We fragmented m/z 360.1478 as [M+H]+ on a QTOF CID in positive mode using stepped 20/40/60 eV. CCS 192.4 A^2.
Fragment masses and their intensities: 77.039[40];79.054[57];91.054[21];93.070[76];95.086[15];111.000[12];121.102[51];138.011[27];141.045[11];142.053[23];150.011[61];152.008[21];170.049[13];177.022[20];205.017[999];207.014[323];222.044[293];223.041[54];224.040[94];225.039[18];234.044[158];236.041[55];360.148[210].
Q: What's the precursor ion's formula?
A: C19H23ClN3O2+
Q: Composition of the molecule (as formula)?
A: C19H22ClN3O2
Q: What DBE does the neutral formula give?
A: 10
Q: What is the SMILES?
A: O=C(c1cn(-c2cccc(Cl)c2)cn1)N1CCC12CCC(CO)CC2
